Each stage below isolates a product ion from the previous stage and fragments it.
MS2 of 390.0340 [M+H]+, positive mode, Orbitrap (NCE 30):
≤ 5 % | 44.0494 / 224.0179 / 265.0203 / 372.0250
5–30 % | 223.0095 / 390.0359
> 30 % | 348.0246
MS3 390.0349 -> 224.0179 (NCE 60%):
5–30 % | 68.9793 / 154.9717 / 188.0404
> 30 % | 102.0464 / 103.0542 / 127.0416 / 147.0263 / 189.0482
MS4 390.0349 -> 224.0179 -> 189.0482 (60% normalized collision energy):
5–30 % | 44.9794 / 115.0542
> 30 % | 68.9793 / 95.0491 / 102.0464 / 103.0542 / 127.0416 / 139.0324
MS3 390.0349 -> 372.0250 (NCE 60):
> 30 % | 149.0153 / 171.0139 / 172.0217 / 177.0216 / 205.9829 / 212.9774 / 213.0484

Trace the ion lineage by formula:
C14H17ClN3O4S2+ -(H2O)-> C14H15ClN3O3S2+
1. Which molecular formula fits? C14H16ClN3O4S2
2. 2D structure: CC(=O)Nc1nc(C)c(-c2ccc(Cl)c(S(=O)(=O)NCCO)c2)s1
3. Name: PIK-93
